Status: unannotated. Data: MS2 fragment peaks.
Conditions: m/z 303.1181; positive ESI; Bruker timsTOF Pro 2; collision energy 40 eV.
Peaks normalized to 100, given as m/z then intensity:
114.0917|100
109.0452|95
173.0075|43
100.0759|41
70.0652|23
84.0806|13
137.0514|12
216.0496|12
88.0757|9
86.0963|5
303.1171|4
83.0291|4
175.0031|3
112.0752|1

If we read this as [M+H]+, the neutral should be 303.1181 - 1.0073 = 302.1108 Da.
Formula: C13H19FN2O3S, +2.6 ppm, RDBE 5 (one of 48 candidates at 10 ppm).
Key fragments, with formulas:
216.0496 C9H11FNO2S+, loss of morpholine (C4H9NO)
173.0075 C7H6FO2S+, loss of C6H14N2O
114.0917 C6H12NO+, loss of C7H8FNO2S
109.0452 C7H6F+, loss of C6H14N2O3S; fluorobenzyl
100.0759 C5H10NO+, loss of C8H10FNO2S; methylene-morpholinium
84.0806 C5H10N+, loss of C8H10FNO3S
70.0652 C4H8N+, loss of C9H12FNO3S
Cleaved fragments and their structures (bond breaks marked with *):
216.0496 *CCNS(=O)(=O)c1ccc(F)c(C)c1
173.0075 *S(=O)(=O)c1ccc(F)c(C)c1
114.0917 *CCN1CCOCC1
109.0452 *c1ccc(F)c(C)c1
The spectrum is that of 4-fluoro-3-methyl-N-[2-(morpholin-4-yl)ethyl]benzene-1-sulfonamide, C13H19FN2O3S, SMILES Cc1cc(S(=O)(=O)NCCN2CCOCC2)ccc1F.
